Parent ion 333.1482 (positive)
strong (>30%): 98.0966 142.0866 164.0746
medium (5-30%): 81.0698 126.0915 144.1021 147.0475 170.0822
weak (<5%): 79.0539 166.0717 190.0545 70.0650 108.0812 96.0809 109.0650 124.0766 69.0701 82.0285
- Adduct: [M+H]+
- Calculate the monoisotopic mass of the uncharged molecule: 332.1406
- Candidate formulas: C14H24N2O5S (+1.0 ppm), C16H25ClO5 (+5.6 ppm), C12H21FN6O2S (-6.5 ppm), C10H26ClN4O4P (+8.7 ppm); 59 CHNOPSFCl formulas within 10 ppm
- What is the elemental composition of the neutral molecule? C14H24N2O5S
- Elemental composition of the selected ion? C14H25N2O5S+
- Major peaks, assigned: 164.0746 C6H14NO2S+, 142.0866 C7H12NO2+, 98.0966 C6H12N+
- Which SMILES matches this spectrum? CC1CC(C(=O)O)CN(C(=O)NCC2CCCCS2(=O)=O)C1
- Which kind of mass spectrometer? Bruker timsTOF Pro 2
- Which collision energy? 40 eV
- CCS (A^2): 170.8
